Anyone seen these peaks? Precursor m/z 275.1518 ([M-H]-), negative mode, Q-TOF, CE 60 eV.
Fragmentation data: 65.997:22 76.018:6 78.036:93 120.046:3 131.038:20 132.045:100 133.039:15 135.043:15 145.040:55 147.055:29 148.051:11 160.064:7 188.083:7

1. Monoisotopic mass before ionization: 276.1586
2. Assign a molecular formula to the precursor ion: C14H19N4O2-
3. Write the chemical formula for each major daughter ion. 148.051 C7H6N3O-; 147.055 C8H7N2O-; 145.040 C8H5N2O-; 133.039 C7H5N2O-; 132.045 C8H6NO-
4. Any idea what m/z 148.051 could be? C7H6N3O-
5. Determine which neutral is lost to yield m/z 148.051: C7H13NO
6. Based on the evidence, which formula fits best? C14H20N4O2
7. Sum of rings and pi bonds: 7
8. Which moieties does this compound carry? amide; nitrile
9. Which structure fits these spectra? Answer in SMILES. CCc1nn(CCCNC(C)=O)c(=O)c(C#N)c1CC
